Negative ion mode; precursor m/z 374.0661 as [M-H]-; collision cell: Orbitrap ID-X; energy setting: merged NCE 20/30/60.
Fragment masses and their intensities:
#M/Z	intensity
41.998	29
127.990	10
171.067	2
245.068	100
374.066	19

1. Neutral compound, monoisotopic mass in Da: 375.0734
2. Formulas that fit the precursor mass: C16H14ClN5O4 (-0.1 ppm), C16H22ClNO3S2 (+1.1 ppm), C10H15ClN9O3P (+2.6 ppm), C11H14ClF4N5O3 (+3.3 ppm), C19H13ClF3N3 (-4.4 ppm); 68 CHNOPSFCl formulas within 5 ppm
3. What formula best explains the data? C16H14ClN5O4
4. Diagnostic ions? 41.998 = cyanate
5. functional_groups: amide, pyridine, pyrimidine, aryl chloride
6. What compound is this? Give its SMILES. Cn1c(=O)[nH]c(=O)c2cc(C(=O)NCCOc3ncccc3Cl)cnc21
